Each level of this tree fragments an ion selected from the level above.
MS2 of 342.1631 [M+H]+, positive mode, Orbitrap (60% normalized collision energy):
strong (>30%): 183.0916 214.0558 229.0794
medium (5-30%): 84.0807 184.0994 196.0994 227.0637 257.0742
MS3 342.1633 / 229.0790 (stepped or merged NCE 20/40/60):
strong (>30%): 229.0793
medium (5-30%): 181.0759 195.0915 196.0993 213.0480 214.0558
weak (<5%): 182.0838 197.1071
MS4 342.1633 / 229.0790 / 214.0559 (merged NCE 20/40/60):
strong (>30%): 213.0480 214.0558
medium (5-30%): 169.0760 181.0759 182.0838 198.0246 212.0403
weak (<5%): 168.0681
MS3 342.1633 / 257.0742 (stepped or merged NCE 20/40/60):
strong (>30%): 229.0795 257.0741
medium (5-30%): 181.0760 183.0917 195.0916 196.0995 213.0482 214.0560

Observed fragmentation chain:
C19H24N3OS+, minus C6H11NO gives C13H13N2S+, minus CH3 gives C12H10N2S+
C19H24N3OS+, minus C5H11N gives C14H13N2OS+
{"formula": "C19H23N3OS", "smiles": "Cc1ccc(-c2ccc(SCC(=O)N3CCCCC3)nn2)c(C)c1"}
